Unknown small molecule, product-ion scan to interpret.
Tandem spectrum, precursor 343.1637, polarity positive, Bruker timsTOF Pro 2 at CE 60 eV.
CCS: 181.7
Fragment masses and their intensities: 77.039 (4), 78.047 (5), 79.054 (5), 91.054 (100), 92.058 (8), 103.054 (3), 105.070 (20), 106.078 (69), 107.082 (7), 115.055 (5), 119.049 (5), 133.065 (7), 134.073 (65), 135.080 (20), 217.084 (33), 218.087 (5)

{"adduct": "[M+H]+", "formula": "C17H21F3N2O2", "smiles": "c1(C)cc(CN(C)CC(=O)NCC#C)cc(C)c1OCC(F)(F)F"}
